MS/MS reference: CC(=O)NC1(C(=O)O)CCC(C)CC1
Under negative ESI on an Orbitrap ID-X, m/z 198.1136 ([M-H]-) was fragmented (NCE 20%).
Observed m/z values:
[58.029, 6] [C2H4NO-]
[130.051, 3] [C5H8NO3-]
[154.123, 50] [C9H16NO-]
[156.102, 86] [C8H14NO2-]
[198.113, 100] [C10H16NO3-]
